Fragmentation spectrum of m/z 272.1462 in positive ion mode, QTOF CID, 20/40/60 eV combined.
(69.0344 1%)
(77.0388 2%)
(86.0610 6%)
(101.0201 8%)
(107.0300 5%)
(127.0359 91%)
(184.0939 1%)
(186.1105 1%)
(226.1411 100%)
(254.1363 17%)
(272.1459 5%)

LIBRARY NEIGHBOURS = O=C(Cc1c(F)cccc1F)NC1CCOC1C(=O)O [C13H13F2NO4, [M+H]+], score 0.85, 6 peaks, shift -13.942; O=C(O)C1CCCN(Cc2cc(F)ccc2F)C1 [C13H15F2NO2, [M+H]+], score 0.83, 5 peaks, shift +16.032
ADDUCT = [M+H]+
NEUTRAL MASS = 271.1384
CANDIDATE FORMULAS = C14H19F2NO2 (+2.0 ppm), C14H22FNOS (-6.2 ppm), C7H16F3N7O (+7.7 ppm); 13 CHNOPSFCl formulas within 10 ppm
FORMULA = C14H19F2NO2
GROUPS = amide; alcohol; benzene ring; aryl fluoride
SMILES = CC(CCc1ccc(F)c(F)c1)NC(=O)C(C)(C)O
